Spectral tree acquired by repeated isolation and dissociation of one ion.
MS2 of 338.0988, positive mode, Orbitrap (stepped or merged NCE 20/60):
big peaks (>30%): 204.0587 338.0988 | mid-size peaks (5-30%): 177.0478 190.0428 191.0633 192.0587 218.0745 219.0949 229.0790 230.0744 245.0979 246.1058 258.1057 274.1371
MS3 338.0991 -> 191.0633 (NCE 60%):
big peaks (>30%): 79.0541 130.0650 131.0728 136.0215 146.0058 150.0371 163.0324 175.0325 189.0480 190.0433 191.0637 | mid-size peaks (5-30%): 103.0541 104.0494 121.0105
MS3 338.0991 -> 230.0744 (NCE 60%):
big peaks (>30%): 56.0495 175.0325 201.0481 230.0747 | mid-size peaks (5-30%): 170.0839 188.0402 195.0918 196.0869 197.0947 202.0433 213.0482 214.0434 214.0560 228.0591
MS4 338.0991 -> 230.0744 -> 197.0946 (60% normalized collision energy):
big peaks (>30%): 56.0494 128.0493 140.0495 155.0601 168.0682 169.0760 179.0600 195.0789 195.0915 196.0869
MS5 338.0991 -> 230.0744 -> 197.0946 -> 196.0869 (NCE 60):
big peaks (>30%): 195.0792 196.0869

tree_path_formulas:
C15H20N3O2S2+ -(C3H8O2S)-> C12H12N3S+ -(HS)-> C12H11N3+ -(H)-> C12H10N3+
Adduct	[M+H]+
Formula	C15H19N3O2S2
Smiles	CC1(C)CN(c2ncnc3sc4c(c23)CCC4)CCS1(=O)=O
